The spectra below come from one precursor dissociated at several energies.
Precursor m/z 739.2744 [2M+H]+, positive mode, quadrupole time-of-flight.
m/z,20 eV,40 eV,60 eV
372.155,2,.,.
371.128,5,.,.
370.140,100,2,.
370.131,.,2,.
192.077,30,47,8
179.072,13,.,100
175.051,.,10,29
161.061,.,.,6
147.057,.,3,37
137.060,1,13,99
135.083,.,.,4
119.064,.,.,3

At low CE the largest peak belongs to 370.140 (C19H20N3O5+); by high CE, 179.072 (C10H11O3+) is largest.
Question: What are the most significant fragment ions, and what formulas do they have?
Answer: 370.140 C19H20N3O5+; 192.077 C9H10N3O2+; 179.072 C10H11O3+; 175.051 C9H7N2O2+; 147.057 C8H7N2O+; 137.060 C8H9O2+
Question: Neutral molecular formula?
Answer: C19H19N3O5
Question: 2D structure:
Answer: COc1ccc(C(CC(=O)O)NC(=O)Cn2c(=O)[nH]c3ccccc32)cc1
